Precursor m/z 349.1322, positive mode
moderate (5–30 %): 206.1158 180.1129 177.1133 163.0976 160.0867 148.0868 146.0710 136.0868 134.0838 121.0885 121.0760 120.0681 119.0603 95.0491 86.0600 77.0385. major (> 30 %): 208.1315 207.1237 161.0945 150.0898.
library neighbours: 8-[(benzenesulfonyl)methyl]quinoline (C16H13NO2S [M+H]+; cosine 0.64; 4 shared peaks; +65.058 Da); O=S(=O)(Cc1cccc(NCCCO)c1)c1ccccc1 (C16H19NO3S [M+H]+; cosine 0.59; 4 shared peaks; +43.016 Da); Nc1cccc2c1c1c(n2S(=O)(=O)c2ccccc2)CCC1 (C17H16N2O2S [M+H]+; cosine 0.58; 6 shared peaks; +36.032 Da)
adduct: [M+H]+
candidate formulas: C16H20N4O3S (-2.0 ppm), C8H22ClFN8O2S (-2.8 ppm), C11H23F3N4OS2 (-4.6 ppm), C10H26Cl2N6OS (-4.8 ppm); 44 CHNOPSFCl formulas within 5 ppm
formula: C16H20N4O3S
fragments: 208.1315 C10H16N4O+, 207.1237 C10H15N4O+, 150.0898 C7H10N4+
groups: sulfonamide, benzene ring, morpholine, pyrimidine
smiles: Cc1cc(N2CCOCC2)nc(CNS(=O)(=O)c2ccccc2)n1
instrument: Orbitrap ID-X
collision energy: NCE 60%
